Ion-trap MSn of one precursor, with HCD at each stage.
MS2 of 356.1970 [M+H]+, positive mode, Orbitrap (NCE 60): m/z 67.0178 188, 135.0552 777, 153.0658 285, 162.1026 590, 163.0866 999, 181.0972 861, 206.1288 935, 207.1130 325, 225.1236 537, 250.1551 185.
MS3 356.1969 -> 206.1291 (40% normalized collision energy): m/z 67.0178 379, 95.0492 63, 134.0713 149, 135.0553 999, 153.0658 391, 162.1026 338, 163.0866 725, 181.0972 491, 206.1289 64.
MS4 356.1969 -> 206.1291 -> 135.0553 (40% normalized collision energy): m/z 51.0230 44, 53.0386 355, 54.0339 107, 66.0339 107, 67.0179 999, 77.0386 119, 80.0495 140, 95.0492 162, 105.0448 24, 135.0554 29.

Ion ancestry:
C20H26N3O3+ -(C9H10O2)-> C11H16N3O+ -(C4H9N)-> C7H7N2O+
What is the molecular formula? C20H25N3O3
Structural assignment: CCn1nc(C(=O)N2CCOc3ccccc3C2)c2c1C(C)OC(C)C2
